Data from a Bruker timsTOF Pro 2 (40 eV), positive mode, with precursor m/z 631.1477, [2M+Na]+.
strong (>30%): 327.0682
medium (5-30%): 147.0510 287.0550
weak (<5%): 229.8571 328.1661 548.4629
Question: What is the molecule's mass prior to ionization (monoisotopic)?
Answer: 304.0790
Question: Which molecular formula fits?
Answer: C13H15ClF2N2O2
Question: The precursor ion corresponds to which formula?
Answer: C26H30Cl2F4N4NaO4+
Question: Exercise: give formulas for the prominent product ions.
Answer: 327.0682 C13H15ClF2N2NaO2+
Question: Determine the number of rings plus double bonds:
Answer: 6
